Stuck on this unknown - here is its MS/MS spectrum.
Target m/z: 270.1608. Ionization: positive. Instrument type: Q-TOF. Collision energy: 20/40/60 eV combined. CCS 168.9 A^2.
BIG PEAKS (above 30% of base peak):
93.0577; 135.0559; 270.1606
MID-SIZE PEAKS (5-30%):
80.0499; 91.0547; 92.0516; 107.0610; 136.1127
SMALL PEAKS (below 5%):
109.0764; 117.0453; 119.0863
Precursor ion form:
[M+H]+
Empirical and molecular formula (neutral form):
C16H19N3O
Title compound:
3-(3-phenylpropyl)-1-[(pyridin-4-yl)methyl]urea
Propose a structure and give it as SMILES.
O=C(NCCCc1ccccc1)NCc1ccncc1
